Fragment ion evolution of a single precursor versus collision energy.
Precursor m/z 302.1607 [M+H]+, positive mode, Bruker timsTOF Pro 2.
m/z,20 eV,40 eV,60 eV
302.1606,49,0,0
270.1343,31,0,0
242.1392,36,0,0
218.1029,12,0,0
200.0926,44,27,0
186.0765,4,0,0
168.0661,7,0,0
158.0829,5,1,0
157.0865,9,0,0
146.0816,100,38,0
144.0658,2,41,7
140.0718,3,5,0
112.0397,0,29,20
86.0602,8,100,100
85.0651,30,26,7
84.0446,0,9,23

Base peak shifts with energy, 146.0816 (C6H12NO3+) first, then 86.0602 (C4H8NO+) at the top of the ramp.
fragments: 270.1343 C13H20NO5+; 242.1392 C12H20NO4+; 218.1029 C9H16NO5+; 200.0926 C9H14NO4+; 146.0816 C6H12NO3+; 144.0658 C6H10NO3+; 112.0397 C5H6NO2+; 86.0602 C4H8NO+
formula: C14H23NO6
name: methyl 4-{3-[(oxolan-2-yl)methoxy]propanoyl}morpholine-3-carboxylate
smiles: COC(=O)C1COCCN1C(=O)CCOCC1CCCO1
